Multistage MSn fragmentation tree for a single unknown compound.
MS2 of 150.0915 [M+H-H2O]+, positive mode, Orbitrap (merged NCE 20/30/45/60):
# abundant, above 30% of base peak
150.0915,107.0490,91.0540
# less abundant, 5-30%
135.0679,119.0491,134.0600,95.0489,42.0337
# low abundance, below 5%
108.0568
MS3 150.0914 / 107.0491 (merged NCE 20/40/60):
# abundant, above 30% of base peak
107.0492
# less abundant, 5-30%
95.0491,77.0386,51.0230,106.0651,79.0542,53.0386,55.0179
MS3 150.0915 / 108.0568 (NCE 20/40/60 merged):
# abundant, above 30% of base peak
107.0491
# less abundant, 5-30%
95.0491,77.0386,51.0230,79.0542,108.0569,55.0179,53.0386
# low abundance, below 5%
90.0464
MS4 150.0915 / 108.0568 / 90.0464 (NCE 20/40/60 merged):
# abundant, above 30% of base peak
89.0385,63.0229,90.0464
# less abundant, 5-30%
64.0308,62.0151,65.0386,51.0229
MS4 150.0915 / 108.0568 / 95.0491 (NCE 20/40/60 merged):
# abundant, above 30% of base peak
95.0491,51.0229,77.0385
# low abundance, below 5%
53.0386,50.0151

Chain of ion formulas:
C9H12NO+, minus C2H5N gives C7H7O+
C9H12NO+, minus C2H4N gives C7H8O+, minus H2O gives C7H6+
C9H12NO+, minus C2H4N gives C7H8O+, minus CH gives C6H7O+
{"formula": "C9H13NO2", "class": "Benzenoids > Phenols > 1-hydroxy-2-unsubstituted benzenoids", "np_class": "Alkaloids / Tyrosine alkaloids", "name": "(-)-Synephrine", "smiles": "CNCC(O)c1ccc(O)cc1"}
